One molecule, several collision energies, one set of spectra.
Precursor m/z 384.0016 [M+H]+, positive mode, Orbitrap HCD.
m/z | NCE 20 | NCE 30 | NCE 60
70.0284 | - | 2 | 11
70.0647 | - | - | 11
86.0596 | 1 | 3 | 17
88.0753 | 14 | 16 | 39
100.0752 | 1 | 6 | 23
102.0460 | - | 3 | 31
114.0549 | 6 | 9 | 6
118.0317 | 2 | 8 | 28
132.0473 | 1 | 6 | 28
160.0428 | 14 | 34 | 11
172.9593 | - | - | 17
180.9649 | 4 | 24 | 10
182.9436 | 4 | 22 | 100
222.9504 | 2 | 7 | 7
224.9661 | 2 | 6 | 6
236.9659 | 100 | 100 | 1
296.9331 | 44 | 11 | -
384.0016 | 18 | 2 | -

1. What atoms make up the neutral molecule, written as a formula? C14H14BrN3O3S
2. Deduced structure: O=C(CSc1nnc(-c2cccc(Br)c2)o1)N1CCOCC1
